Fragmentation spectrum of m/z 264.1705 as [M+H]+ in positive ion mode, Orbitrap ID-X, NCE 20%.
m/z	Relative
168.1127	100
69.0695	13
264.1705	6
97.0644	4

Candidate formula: C14H21N3O2. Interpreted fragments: 168.1127 C8H14N3O+, 97.0644 C6H9O+, 69.0695 C5H9+. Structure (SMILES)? O=C(Nc1nnc(CC2CCCC2)o1)C1CCCC1.
